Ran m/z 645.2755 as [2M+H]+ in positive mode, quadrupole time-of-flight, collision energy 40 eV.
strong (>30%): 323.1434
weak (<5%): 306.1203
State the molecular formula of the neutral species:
C16H22N2O3S
Which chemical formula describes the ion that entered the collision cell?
C32H45N4O6S2+
